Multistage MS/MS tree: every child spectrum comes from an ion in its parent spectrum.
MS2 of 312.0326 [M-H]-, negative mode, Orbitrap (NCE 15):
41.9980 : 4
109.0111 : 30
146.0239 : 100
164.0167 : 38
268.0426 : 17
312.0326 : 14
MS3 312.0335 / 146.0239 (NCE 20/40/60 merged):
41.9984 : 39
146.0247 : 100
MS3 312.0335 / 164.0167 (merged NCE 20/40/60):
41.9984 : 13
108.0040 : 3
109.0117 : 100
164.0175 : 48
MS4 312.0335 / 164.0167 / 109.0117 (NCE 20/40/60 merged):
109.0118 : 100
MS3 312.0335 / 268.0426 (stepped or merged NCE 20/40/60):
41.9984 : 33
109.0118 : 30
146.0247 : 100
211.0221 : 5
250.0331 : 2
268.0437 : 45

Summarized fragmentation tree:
C16H10NO4S-, minus C8H6O2S gives C8H4NO2-
C16H10NO4S-, minus C8H4O3 gives C8H6NOS-, minus C2HNO gives C6H5S-
C16H10NO4S-, minus CO2 gives C15H10NO2S-
formula	C16H11NO4S
smiles	O=C(O)c1ccccc1SCN1C(=O)c2ccccc2C1=O
